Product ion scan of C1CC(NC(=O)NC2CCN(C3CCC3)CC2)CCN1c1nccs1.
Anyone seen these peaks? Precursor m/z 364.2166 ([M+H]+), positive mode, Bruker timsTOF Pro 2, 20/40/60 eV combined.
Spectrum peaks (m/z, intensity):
364.2167,39 C18H30N5OS+;210.0696,10 C9H12N3OS+;184.0909,19 C8H14N3S+;181.1339,100 C10H17N2O+;167.0636,11 C8H11N2S+;139.0871,9 C7H11N2O+;139.0327,4 C6H7N2S+;138.1282,14 C9H16N+;127.0871,9 C6H11N2O+;113.0174,14 C4H5N2S+;110.0965,5 C7H12N+;84.0806,7 C5H10N+
